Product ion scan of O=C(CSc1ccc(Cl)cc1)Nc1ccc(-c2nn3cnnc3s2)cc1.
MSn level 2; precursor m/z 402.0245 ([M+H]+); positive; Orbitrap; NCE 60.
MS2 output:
strong (>30%): 132.0556 156.9873 [C7H6ClS+] 258.0443 [C11H8N5OS+]
medium (5-30%): 44.9794 [CHS+] 101.0041 116.0496 [C8H6N+] 118.0526 131.0603 133.0521 133.0635 159.0552 190.0308 191.0385 217.0418 218.0497 [C9H8N5S+] 231.0334
